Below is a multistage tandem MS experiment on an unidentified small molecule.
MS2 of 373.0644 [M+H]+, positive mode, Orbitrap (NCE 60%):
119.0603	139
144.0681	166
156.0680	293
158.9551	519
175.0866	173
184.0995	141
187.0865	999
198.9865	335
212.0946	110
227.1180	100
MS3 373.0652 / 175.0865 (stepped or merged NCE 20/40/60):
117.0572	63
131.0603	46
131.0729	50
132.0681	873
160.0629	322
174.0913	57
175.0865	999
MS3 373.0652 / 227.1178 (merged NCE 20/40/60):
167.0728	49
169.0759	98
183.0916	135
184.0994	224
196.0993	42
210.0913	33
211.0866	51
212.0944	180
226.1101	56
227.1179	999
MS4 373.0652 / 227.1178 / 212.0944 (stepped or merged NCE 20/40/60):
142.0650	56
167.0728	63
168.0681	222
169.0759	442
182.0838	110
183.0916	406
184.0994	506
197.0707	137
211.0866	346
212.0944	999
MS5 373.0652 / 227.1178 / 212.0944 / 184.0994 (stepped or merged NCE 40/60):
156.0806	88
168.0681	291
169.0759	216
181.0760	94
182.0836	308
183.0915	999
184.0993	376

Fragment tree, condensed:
C17H18BrN4O+, minus C7H7BrN2 gives C10H11N2O+
C17H18BrN4O+, minus C3H3BrN2 gives C14H15N2O+, minus CH3 gives C13H12N2O+, minus CO gives C12H12N2+
{"formula": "C17H17BrN4O", "smiles": "COc1ccc2nccc(N3CC(Cn4cc(Br)cn4)C3)c2c1"}
